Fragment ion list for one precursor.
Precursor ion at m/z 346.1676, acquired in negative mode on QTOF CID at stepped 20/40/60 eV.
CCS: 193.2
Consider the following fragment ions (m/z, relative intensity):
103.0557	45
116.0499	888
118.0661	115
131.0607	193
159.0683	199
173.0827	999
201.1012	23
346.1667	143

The [M-H]- assignment implies a neutral mass of 346.1676 + 1.0073 = 347.1749 Da.
Accurate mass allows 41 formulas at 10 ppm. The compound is C20H21N5O (+0.8 ppm, 13 rings plus double bonds).
Fragment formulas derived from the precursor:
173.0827 C9H9N4-, loss of C11H11NO
159.0683 C8H7N4-, loss of C12H13NO
118.0661 C8H8N-, loss of C12H12N4O
116.0499 C8H6N-, loss of C12H14N4O
103.0557 C8H7-, loss of C12H13N5O
Likely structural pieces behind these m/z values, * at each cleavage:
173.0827 *Cn1nnc(-c2ccc(C)cc2)n1
159.0683 *n1nnc(-c2ccc(C)cc2)n1
Formula C20H21N5O - structure c1(-c2nnn(CC(=O)NCC3(c4ccccc4)CC3)n2)ccc(C)cc1.
Isomers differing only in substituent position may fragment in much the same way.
